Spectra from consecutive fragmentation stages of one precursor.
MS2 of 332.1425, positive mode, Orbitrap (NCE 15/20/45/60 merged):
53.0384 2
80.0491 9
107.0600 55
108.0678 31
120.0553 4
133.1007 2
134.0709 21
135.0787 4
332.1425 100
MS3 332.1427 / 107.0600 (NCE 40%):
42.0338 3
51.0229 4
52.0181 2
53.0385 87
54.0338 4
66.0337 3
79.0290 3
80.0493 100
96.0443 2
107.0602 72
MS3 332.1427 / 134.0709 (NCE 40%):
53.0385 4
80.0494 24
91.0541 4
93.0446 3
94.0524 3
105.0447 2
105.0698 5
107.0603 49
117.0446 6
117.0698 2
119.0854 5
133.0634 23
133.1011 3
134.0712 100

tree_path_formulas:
C17H22N3O2S+, minus C11H15NO2S gives C6H7N2+
C17H22N3O2S+, minus C10H14O2S gives C7H8N3+
adduct	[M+H]+
formula	C17H21N3O2S
smiles	Cc1cc(C)c(C)c(S(=O)(=O)N2CCc3ncncc3C2)c1C
